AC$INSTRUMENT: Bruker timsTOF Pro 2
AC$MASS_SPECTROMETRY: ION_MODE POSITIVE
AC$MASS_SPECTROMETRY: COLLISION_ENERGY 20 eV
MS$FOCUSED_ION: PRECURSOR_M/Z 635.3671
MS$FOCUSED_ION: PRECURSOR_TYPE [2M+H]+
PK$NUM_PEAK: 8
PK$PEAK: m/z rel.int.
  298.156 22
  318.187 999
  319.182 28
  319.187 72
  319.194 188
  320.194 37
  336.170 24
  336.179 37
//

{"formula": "C19H24FNO2", "precursor_ion": "C38H49F2N2O4+"}
